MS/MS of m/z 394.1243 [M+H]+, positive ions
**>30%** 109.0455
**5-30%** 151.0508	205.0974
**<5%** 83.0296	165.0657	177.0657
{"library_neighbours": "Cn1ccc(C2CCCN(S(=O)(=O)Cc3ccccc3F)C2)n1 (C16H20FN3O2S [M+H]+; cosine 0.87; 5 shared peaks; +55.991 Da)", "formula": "C18H20FN3O4S", "fragments": "205.0974 C11H13N2O2+; 177.0657 C9H9N2O2+; 165.0657 C8H9N2O2+; 109.0455 C7H6F+", "diagnostic_ions": "109.0455 = fluorobenzyl", "rdbe": "10", "smiles": "O=S(=O)(Cc1ccc(F)cc1)NC1CCN(c2ccc(C(=O)O)cn2)CC1", "instrument": "Bruker timsTOF Pro 2", "collision_energy": "40 eV", "ccs": "188.8"}
